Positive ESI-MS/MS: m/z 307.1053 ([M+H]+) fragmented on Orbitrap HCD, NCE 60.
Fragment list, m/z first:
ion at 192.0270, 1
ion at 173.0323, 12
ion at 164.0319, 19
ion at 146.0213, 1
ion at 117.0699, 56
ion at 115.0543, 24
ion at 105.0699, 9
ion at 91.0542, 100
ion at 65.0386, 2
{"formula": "C16H13F3N2O", "smiles": "FC(F)(F)c1ccc(C2=NC(Cc3ccccc3)CO2)nc1"}
